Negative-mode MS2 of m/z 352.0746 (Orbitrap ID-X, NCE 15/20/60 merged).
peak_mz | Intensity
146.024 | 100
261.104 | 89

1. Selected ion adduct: [M+Cl]-
2. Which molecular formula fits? C20H15NO3
3. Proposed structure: c1cccc2cc(C(=O)CC3(O)C(=O)Nc4ccccc43)ccc12
